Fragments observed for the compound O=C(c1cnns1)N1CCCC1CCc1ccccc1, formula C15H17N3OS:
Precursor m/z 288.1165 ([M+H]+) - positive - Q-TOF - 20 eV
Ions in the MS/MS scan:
70.0661 52 C4H8N+
91.0549 105 C7H7+
98.0606 441 C5H8NO+
117.0704 70 C9H9+
157.1018 50 C12H13+
174.1285 145 C12H16N+
202.1235 999 C13H16NO+
288.1172 524 C15H18N3OS+
